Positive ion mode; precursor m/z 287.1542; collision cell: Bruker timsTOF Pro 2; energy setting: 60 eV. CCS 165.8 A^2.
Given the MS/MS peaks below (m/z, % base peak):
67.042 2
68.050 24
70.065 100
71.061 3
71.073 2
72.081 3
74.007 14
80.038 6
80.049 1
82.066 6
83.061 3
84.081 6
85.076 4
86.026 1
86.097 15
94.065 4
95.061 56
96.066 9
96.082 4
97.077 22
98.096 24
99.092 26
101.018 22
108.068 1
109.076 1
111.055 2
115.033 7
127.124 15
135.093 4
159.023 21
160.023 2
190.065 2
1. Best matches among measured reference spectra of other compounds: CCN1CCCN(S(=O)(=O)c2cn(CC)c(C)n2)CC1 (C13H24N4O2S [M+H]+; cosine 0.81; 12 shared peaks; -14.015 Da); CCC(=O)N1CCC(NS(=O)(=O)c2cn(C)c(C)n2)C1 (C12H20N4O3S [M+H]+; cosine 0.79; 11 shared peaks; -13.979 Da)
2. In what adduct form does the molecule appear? [M+H]+
3. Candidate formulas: C12H22N4O2S (+2.0 ppm), C11H24ClFN2O3 (+3.4 ppm), C12H19FN4O3 (+9.8 ppm); 18 CHNOPSFCl formulas within 10 ppm
4. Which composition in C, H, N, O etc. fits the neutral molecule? C12H22N4O2S
5. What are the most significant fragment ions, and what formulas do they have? 159.023 C5H7N2O2S+; 101.018 C3H5N2S+; 99.092 C5H11N2+; 98.096 C6H12N+; 97.077 C5H9N2+; 95.061 C5H7N2+; 70.065 C4H8N+; 68.050 C4H6N+
6. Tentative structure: CCCN(C1CCNC1)S(=O)(=O)c1cn(C)c(C)n1
7. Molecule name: 1,2-dimethyl-N-propyl-N-(pyrrolidin-3-yl)-1H-imidazole-4-sulfonamide
